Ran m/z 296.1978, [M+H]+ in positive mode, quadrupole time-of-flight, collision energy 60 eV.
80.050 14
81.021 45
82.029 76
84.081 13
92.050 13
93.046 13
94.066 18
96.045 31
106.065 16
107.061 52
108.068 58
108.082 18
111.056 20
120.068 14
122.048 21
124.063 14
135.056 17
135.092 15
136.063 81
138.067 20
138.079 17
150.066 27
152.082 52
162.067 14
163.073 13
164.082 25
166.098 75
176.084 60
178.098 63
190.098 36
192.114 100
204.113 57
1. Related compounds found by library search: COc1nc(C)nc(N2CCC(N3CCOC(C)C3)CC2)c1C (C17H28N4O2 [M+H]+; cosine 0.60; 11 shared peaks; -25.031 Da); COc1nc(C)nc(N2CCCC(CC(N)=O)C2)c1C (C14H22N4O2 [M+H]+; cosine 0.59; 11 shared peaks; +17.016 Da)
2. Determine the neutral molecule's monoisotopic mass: 295.1896
3. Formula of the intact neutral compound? C15H25N3O3
4. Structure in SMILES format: COCC1CN(c2nc(C)nc(OC)c2C)CC(C)(C)O1
